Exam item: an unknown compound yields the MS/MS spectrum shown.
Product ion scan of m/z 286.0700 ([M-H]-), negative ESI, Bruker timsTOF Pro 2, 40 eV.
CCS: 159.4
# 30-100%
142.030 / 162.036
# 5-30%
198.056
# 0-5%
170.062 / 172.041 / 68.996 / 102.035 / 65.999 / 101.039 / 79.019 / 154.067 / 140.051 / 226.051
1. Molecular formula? C13H12F3NO3
2. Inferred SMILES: O=C(O)C1CC1C(=O)NC(c1ccccc1)C(F)(F)F
